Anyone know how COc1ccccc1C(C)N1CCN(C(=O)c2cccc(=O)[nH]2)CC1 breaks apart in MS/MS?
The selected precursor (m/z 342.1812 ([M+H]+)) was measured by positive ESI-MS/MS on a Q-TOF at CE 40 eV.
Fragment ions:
dominant, 30-100%: 135.081, 105.070
intermediate, 5-30%: 165.066, 79.055, 103.055, 122.024
minor, 0-5%: 120.058, 94.029, 208.108, 77.039
CCS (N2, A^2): 183.6
